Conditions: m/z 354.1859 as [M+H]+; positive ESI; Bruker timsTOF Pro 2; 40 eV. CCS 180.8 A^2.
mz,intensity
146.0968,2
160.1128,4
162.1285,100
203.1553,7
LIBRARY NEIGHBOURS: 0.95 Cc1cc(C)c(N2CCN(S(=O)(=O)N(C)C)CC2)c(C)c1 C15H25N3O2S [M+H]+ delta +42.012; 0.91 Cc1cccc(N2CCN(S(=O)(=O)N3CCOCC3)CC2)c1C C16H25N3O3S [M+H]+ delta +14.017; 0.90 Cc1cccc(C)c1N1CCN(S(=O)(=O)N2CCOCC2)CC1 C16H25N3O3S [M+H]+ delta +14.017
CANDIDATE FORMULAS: C14H28FN3O4S (+0.5 ppm), C15H24FN7S (-3.3 ppm), C17H27N3O3S (+3.7 ppm), C10H21F6N7 (+6.7 ppm); 39 CHNOPSFCl formulas within 10 ppm
FORMULA: C17H27N3O3S
PRECURSOR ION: C17H28N3O3S+
FRAGMENTS: 203.1553 C13H19N2+; 162.1285 C11H16N+; 160.1128 C11H14N+
SMILES: Cc1cc(C)c(N2CCN(S(=O)(=O)N3CCOCC3)CC2)c(C)c1
